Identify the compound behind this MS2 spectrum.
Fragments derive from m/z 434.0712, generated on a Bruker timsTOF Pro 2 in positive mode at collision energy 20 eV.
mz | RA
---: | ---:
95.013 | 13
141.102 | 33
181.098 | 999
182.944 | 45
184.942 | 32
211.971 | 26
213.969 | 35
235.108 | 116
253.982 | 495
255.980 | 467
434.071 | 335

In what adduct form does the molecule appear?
[M+H]+
Fragmentation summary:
253.982 C10H9BrNO2+, 235.108 C12H15N2O3+, 182.944 C7H4BrO+, 181.098 C9H13N2O2+, 141.102 C7H13N2O+
Deduce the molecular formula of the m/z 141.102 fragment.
C7H13N2O+
Loss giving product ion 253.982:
C9H12N2O2
What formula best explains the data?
C19H20BrN3O4
Index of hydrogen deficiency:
11
Which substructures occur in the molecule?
amide; benzene ring; piperazine; furan; aryl bromide
Proposed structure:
O=C(NCCC(=O)N1CCN(C(=O)c2ccoc2)CC1)c1ccc(Br)cc1
